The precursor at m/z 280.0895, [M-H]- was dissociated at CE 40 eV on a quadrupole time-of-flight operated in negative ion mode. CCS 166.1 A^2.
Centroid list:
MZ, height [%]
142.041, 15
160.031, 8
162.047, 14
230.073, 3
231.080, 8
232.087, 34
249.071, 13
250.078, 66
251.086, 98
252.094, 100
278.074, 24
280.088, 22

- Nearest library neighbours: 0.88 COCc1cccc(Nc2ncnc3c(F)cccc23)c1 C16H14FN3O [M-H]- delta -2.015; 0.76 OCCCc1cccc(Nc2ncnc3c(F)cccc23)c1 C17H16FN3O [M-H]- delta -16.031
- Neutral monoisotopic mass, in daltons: 281.0964
- Candidate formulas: C10H17ClF5N (-0.7 ppm), C16H12FN3O (+1.2 ppm), C8H19N5O2S2 (-4.4 ppm), C11H15N5O2S (+7.6 ppm), C11H18F2NO3P (-8.8 ppm); 25 CHNOPSFCl formulas within 10 ppm
- Predicted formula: C16H12FN3O
- Major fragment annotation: 252.094 C15H11FN3-, 251.086 C15H10FN3-, 250.078 C15H9FN3-, 249.071 C15H8FN3-, 232.087 C15H10N3-, 231.080 C15H9N3-, 162.047 C8H5FN3-, 142.041 C8H4N3-
- Mass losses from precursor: CO (carbon monoxide) to 252.094; CH2O (formaldehyde) to 250.078
- Predicted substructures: aniline nitrogen; benzene ring; pyrimidine; aryl fluoride
- Proposed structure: Fc1cccc2c(Nc3ccc4c(c3)COC4)ncnc12
- Name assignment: N-(1,3-dihydro-2-benzofuran-5-yl)-8-fluoroquinazolin-4-amine
